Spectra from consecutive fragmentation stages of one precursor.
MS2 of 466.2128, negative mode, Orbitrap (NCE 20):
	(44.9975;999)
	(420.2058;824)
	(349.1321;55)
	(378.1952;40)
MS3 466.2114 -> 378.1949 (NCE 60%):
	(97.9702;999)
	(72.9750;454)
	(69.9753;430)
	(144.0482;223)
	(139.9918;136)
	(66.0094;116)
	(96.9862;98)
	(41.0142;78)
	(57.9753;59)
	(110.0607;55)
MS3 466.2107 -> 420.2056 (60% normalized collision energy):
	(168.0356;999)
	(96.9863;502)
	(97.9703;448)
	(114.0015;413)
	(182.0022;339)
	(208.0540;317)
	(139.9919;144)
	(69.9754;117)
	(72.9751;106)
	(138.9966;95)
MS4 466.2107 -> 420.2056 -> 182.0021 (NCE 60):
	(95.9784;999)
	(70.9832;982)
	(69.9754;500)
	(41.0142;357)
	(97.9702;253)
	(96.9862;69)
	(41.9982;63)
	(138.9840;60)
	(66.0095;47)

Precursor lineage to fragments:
C21H32N5O5S- -(CH2O2)-> C20H30N5O3S- -(C14H26N2O)-> C6H4N3O2S-
{"adduct": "[M+HCOO]-", "formula": "C20H31N5O3S", "name": "N-BUTYL-1-[4-ACETAMIDO-5-(PYRROLIDINE-1-CARBONYL)-1,3-THIAZOL-2-YL]PIPERIDINE-4-CARBOXAMIDE", "smiles": "C(CC)CNC(=O)C1CCN(c2nc(NC(C)=O)c(C(=O)N3CCCC3)s2)CC1"}
